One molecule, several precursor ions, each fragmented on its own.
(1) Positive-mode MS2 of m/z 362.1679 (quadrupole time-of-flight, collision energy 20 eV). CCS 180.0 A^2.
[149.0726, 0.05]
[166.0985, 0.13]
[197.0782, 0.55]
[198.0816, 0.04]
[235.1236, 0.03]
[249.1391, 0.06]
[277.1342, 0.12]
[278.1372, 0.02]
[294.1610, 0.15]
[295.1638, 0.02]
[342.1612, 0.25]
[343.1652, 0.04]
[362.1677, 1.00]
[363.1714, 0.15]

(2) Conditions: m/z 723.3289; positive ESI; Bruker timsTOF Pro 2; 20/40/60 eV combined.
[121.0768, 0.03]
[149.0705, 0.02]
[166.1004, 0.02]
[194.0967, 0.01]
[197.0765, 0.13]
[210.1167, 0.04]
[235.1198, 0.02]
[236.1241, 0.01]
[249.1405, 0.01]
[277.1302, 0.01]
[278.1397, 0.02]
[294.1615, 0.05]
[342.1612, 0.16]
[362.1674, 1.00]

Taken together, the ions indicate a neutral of 361.1606 from 362.1679 as [M+H]+, 361.1608 from 723.3289 as [2M+H]+.
1. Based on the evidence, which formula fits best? C19H21F2N3O2
2. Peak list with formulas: from the [M+H]+ precursor, 342.1612 C19H21FN3O2+, 197.0782 C11H11F2O+
3. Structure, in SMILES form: Cn1cc(C2CC2C(=O)NC2CCCc3cc(OC(F)F)ccc32)cn1
